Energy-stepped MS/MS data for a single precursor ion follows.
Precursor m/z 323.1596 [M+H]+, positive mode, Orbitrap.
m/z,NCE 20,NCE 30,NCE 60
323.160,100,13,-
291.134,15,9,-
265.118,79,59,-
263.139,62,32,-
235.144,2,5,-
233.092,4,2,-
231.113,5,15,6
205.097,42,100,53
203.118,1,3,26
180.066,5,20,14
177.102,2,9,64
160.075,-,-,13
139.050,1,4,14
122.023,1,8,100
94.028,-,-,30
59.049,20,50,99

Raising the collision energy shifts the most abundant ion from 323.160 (C16H23N2O5+) to 122.023 (C6H4NO2+).
1. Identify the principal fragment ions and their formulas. 291.134 C15H19N2O4+, 265.118 C13H17N2O4+, 263.139 C14H19N2O3+, 231.113 C13H15N2O2+, 205.097 C11H13N2O2+, 203.118 C12H15N2O+, 180.066 C9H10NO3+, 177.102 C10H13N2O+
2. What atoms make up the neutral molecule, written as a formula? C16H22N2O5
3. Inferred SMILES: COCCOc1cc(C(=O)NC2(C(=O)OC)CCCC2)ccn1
